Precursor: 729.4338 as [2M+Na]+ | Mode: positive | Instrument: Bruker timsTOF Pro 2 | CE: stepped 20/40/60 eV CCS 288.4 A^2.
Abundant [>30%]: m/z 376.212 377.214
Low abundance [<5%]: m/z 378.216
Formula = C20H27N5O
Precursor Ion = C40H54N10NaO2+
Fragments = 376.212 C20H27N5NaO+
